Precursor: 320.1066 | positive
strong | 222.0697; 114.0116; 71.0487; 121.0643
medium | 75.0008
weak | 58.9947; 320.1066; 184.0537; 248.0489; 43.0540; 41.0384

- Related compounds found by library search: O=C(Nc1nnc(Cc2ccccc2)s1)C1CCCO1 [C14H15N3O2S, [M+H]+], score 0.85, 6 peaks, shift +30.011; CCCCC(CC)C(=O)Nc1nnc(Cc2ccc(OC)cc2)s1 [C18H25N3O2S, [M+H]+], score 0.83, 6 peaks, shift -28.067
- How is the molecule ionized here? [M+H]+
- Identify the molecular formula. C15H17N3O3S
- Assign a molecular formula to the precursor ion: C15H18N3O3S+
- Which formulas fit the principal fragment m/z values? 222.0697 C10H12N3OS+, 114.0116 C3H4N3S+, 71.0487 C4H7O+
- Which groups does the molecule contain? amide, methoxy, benzene ring
- In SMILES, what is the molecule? COc1ccc(Cc2nnc(NC(=O)C3CCCO3)s2)cc1
- What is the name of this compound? N-[5-(4-methoxybenzyl)-1,3,4-thiadiazol-2-yl]tetrahydro-2-furancarboxamide
- MS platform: Orbitrap ID-X
- Which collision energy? NCE 45
